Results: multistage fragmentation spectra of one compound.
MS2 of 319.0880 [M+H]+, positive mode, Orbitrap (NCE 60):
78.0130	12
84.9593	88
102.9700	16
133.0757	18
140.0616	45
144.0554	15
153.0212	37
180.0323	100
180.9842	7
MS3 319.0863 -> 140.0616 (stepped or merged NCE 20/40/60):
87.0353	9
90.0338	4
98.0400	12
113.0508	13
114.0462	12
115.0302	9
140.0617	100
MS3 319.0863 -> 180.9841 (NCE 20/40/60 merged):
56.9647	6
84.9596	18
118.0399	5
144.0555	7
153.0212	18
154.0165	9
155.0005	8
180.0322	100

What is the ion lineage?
C14H13ClFN6+ -(C8H6ClN3)-> C6H7FN3+
Candidate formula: C14H12ClFN6
Structure, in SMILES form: N#Cc1cnc(N2CCN(c3ncc(F)cn3)CC2)c(Cl)c1
